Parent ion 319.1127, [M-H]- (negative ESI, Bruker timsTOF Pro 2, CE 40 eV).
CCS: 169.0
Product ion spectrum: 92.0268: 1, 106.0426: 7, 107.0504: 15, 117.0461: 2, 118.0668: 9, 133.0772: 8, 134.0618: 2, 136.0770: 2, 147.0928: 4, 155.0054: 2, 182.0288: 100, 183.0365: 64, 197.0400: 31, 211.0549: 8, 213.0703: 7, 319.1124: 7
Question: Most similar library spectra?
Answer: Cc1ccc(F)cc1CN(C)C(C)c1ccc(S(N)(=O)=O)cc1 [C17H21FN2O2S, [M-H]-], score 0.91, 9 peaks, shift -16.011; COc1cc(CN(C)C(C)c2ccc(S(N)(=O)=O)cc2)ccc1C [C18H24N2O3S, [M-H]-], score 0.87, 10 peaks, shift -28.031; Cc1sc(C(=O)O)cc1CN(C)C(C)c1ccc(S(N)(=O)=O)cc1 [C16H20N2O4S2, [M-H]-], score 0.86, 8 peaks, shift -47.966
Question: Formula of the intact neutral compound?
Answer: C16H20N2O3S
Question: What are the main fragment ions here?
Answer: 211.0549 C9H11N2O2S-, 183.0365 C8H9NO2S-, 182.0288 C8H8NO2S-, 118.0668 C8H8N-, 107.0504 C7H7O-
Question: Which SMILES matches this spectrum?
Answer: CC(c1ccc(S(N)(=O)=O)cc1)N(C)Cc1cccc(O)c1
Question: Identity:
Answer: 4-(1-{[(3-hydroxyphenyl)methyl](methyl)amino}ethyl)benzene-1-sulfonamide
